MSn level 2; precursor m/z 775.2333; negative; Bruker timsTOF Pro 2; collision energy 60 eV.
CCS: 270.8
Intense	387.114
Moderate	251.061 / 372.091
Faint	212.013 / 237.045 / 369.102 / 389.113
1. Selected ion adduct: [2M-H]-
2. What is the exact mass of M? 388.1205
3. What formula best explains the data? C18H20N4O4S
4. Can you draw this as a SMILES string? c1c(S(N)(=O)=O)ccc2[nH]c(N3CCOC(c4ccc(OC)cc4)C3)nc12
5. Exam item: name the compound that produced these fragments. 2-[2-(4-methoxyphenyl)morpholin-4-yl]-1H-1,3-benzodiazole-5-sulfonamide
